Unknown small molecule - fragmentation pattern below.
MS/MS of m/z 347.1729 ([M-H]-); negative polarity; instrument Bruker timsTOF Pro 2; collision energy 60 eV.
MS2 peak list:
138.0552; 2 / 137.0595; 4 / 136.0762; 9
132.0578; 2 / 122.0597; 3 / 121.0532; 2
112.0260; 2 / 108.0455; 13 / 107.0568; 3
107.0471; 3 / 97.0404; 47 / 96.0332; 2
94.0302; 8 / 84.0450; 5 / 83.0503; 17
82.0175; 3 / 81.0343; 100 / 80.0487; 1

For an [M-H]- ion, the uncharged species has mass 347.1729 + 1.0073 = 348.1802 Da.
Accurate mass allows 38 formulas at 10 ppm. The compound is C17H24N4O4 (+1.2 ppm, 8 rings plus double bonds).
Going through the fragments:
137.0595 C8H9O2-, loss of C9H14N4O2
136.0762 C8H10NO-, loss of C9H13N3O3
108.0455 C6H6NO-, loss of C11H17N3O3
97.0404 C4H5N2O-, loss of C13H18N2O3
94.0302 C5H4NO-, loss of C12H19N3O3
84.0450 C4H6NO-, loss of C13H17N3O3
81.0343 C5H5O-, loss of C12H18N4O3
The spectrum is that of 2-(3,5-diethyl-1,2-oxazol-4-yl)-N-[(3S,4S)-4-[(1-methyl-1H-pyrazol-4-yl)oxy]oxolan-3-yl]acetamide, C17H24N4O4, SMILES CCc1noc(CC)c1CC(=O)NC1COCC1Oc1cnn(C)c1.
